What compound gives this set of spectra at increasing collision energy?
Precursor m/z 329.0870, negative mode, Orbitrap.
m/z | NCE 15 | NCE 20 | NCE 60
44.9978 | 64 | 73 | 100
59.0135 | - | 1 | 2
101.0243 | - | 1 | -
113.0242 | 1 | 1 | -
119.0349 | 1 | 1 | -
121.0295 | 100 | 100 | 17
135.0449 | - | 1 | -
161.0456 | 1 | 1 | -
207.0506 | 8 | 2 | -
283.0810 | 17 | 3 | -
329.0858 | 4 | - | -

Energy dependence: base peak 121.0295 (C7H5O2-) at low CE -> 44.9978 (CHO2-) at high CE.
adduct: [M+HCOO]-
fragments: 283.0810 C13H15O7-, 121.0295 C7H5O2-, 44.9978 CHO2-
formula: C13H16O7
np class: Shikimates and Phenylpropanoids; Phenolic acids (C6-C1); Simple phenolic acids
name: periplanetin
smiles: O=C(OC1OC(CO)C(O)C(O)C1O)c1ccccc1
main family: Rosaceae
